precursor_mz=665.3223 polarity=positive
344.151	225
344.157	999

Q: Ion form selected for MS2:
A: [2M+Na]+
Q: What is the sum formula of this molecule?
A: C17H21F2N3O
Q: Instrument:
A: Bruker timsTOF Pro 2
Q: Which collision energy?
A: 40 eV
